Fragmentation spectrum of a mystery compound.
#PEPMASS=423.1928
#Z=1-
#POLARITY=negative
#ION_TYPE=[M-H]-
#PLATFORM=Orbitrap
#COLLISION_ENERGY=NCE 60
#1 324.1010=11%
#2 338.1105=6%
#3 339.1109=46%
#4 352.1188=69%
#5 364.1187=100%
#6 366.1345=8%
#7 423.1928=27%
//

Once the [M-H]- adduct is accounted for, M = 423.1928 + 1.0073 = 424.2001 Da.
Candidates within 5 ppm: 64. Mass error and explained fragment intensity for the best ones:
C25H32N2S2 -1.4 ppm, 93%
C21H29FN2O6 -2.1 ppm, 98%
C25H24N6O -2.6 ppm, 98%
Fragment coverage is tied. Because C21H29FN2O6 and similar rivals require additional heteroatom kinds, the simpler C25H24N6O is chosen (-2.6 ppm; RDBE 17).
The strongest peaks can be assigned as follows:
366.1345 C22H16N5O-, loss of C3H7N
364.1187 C22H14N5O-, loss of C3H9N
352.1188 C21H14N5O-, loss of C4H9N
339.1109 C20H13N5O-, loss of C5H10N
324.1010 C20H12N4O-, loss of C5H11N2
For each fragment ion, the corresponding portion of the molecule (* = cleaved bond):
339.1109 *N(*)c1ccc2nc(-c3ccc4nc(-c5cccc(O)c5)[nH]c4c3)[nH]c2c1
324.1010 *c1ccc2nc(-c3ccc4nc(-c5cccc(O)c5)[nH]c4c3)[nH]c2c1
Everything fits meta-Hoechst, C25H24N6O, SMILES CN1CCN(c2ccc3nc(-c4ccc5nc(-c6cccc(O)c6)[nH]c5c4)[nH]c3c2)CC1.
